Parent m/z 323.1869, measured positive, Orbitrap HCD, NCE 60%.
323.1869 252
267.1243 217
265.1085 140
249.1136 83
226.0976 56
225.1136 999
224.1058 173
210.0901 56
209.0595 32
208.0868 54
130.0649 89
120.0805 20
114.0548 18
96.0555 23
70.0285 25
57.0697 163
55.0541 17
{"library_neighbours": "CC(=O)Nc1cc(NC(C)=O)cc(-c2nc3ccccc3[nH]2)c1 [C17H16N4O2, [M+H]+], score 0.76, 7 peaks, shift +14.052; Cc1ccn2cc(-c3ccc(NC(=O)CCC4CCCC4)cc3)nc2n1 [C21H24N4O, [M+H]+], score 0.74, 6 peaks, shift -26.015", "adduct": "[M+H]+", "formula": "C19H22N4O", "fragments": "267.1243 C15H15N4O+; 225.1136 C13H13N4+; 57.0697 C4H9+", "smiles": "Cc1c(-c2cccc(NC(=O)CC(C)(C)C)c2)nc2ncccn12"}
